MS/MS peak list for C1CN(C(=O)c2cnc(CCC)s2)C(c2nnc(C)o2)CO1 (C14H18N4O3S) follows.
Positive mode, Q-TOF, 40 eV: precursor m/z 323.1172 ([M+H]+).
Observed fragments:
# >30%
126.0375; 154.0324
# 5-30%
183.0593; 197.0382
# <5%
239.0861; 167.9992; 83.9911
